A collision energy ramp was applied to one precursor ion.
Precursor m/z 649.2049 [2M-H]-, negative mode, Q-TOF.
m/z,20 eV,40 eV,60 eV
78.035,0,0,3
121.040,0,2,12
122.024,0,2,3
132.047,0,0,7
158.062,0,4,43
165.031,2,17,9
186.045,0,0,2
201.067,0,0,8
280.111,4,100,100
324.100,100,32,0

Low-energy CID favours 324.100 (C17H14N3O4-), whereas high-energy CID favours 280.111 (C16H14N3O2-).
1. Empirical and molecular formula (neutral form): C17H15N3O4
2. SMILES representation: CC(NC(=O)c1ccc(C(=O)O)nc1)c1ccc2c(c1)CC(=O)N2
3. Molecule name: 5-{[1-(2-oxo-2,3-dihydro-1H-indol-5-yl)ethyl]carbamoyl}pyridine-2-carboxylic acid
